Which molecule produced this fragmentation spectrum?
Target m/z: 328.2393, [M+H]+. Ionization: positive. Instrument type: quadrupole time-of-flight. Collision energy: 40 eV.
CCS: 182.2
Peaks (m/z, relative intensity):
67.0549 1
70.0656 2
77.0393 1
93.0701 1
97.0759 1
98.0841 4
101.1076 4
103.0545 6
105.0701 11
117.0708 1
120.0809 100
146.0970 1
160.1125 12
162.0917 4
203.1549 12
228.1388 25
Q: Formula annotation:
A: C20H29N3O
Q: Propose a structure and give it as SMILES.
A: CN1CCN(CC(NC(=O)CC2C=CCC2)c2ccccc2)CC1
Q: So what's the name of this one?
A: 2-(cyclopent-2-en-1-yl)-N-[2-(4-methylpiperazin-1-yl)-1-phenylethyl]acetamide
